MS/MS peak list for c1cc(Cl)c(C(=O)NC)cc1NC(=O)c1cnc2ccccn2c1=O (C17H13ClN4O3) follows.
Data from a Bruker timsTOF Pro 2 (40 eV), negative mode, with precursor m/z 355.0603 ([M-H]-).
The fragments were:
masses: [117.0456,145.0393,145.0423,147.0636]
heights: [100,10,29,11]
